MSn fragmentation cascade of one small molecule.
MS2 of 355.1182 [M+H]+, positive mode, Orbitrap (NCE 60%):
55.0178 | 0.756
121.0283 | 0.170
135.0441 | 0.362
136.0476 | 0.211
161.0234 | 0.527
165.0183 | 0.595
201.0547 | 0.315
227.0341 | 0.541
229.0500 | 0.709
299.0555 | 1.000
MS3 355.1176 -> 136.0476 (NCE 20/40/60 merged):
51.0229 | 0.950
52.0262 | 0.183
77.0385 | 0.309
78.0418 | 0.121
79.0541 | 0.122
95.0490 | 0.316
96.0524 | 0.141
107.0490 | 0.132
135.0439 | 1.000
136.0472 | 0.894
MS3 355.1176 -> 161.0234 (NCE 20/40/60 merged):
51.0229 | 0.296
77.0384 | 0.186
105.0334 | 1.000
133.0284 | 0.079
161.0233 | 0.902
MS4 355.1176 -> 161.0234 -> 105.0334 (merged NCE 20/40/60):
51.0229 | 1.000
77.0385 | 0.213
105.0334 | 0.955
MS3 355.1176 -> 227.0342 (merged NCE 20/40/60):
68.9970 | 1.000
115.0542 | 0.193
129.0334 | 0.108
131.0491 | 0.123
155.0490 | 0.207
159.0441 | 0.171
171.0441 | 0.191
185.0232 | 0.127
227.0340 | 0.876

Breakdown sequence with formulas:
C20H19O6+ -(C11H14O3)-> C9H5O3+ -(C2O2)-> C7H5O+
C20H19O6+ -(C7H12O2)-> C13H7O4+
formula	C20H18O6
smiles	CC(C)=CCc1c(O)cc(O)c2c(=O)c(-c3ccc(O)cc3O)coc12
name	2,3-Dehydrokievitone
